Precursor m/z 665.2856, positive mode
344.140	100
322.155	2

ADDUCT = [2M+Na]+
FORMULA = C16H20FN3O3
RDBE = 8
INSTRUMENT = Bruker timsTOF Pro 2
COLLISION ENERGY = 20 eV
CCS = 234.7
